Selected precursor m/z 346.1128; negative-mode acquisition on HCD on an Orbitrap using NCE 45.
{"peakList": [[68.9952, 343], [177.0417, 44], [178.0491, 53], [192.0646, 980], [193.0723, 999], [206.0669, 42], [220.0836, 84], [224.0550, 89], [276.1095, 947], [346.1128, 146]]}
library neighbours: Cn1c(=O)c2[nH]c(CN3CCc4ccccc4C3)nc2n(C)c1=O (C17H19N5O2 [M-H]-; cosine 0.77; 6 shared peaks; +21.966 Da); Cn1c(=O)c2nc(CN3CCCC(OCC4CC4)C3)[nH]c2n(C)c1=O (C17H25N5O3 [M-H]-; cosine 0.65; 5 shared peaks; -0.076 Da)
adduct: [M-H]-
formula: C13H16F3N5O3
fragments: 276.1095 C12H14N5O3-, 220.0836 C9H10N5O2-, 193.0723 C8H9N4O2-, 177.0417 C7H5N4O2-, 68.9952 CF3-
rdbe: 7
groups: alcohol, tertiary amine, pyrrolidine, imidazole, pyrimidine, trifluoromethyl
smiles: c1(=O)c2[nH]c(CN3CCC(O)(C(F)(F)F)C3)nc2n(C)c(=O)n1C
